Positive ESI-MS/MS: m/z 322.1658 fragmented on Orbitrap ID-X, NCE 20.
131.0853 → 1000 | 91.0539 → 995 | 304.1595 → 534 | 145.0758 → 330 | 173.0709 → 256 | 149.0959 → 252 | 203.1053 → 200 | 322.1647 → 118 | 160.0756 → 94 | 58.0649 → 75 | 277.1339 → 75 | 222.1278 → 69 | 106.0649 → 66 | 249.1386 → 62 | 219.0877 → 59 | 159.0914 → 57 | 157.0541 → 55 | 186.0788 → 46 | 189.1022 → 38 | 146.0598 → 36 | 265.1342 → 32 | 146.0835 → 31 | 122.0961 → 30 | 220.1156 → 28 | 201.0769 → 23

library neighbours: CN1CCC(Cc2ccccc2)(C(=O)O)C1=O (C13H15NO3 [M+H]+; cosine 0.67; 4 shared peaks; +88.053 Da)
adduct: [M+H]+
formula: C18H19N5O
fragments: 146.0598 C9H8NO+; 122.0961 C8H12N+; 106.0649 C7H8N+; 91.0539 C7H7+
diagnostic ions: 91.0539 = benzyl/tropylium
groups: amide, benzene ring
smiles: Cc1ccc(NC(=O)c2nnn(Cc3ccccc3)c2N)cc1C
